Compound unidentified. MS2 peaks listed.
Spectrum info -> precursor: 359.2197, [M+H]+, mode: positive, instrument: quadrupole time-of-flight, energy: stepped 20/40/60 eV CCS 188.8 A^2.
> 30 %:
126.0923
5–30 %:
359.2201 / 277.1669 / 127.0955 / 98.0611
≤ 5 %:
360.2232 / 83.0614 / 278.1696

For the [M+H]+ case the neutral comes to 359.2197 - 1.0073 = 358.2124 Da.
Formula: C18H26N6O2, +2.0 ppm, RDBE 9 (one of 41 candidates at 10 ppm).
Working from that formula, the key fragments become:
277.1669 C14H21N4O2+, loss of C4H6N2
126.0923 C7H12NO+, loss of C11H15N5O
98.0611 C5H8NO+, loss of C13H19N5O
These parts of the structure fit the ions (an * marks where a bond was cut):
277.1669 *C1C(CNC(=O)c2cc(C3CC3)[nH]n2)OCCN1CC
126.0923 *CC1OCCN(CC)C1*
So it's CCN1CCOC(CNC(=O)c2cc(C3CC3)[nH]n2)C1c1nccn1C, which fits C18H26N6O2.
